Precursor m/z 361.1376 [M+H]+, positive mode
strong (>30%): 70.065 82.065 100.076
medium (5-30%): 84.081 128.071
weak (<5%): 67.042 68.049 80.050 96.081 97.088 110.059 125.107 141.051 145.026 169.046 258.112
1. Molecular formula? C16H19F3N2O4
2. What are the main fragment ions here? 128.071 C6H10NO2+, 100.076 C5H10NO+, 84.081 C5H10N+, 82.065 C5H8N+, 80.050 C5H6N+, 70.065 C4H8N+
3. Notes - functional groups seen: carboxylic acid, amide, tertiary amine, benzene ring, pyrrolidine, trifluoromethyl
4. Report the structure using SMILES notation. C1CCC(C(=O)O)N1CC(=O)NCCOc1ccc(C(F)(F)F)cc1
5. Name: 1-[({2-[4-(trifluoromethyl)phenoxy]ethyl}carbamoyl)methyl]pyrrolidine-2-carboxylic acid
6. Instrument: Bruker timsTOF Pro 2
7. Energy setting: 60 eV
8. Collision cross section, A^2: 177.0
